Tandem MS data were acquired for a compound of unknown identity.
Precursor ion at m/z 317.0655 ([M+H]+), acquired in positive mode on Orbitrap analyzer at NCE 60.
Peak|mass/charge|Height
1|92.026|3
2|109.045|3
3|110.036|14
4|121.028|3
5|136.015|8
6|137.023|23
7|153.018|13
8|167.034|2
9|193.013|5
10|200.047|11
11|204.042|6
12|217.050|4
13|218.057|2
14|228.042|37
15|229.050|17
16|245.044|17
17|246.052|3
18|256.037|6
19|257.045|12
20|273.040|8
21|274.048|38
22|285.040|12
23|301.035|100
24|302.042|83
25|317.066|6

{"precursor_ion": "C16H13O7+", "fragments": "302.042 C15H10O7+, 301.035 C15H9O7+, 274.048 C14H10O6+", "diagnostic_ions": "153.018 = flavonoid A-ring RDA ion (1,3A+)", "formula": "C16H12O7", "np_class": "Shikimates and Phenylpropanoids > Flavonoids > Flavonols", "name": "Azaleatin", "smiles": "COc1cc(O)cc2oc(-c3ccc(O)c(O)c3)c(O)c(=O)c12"}
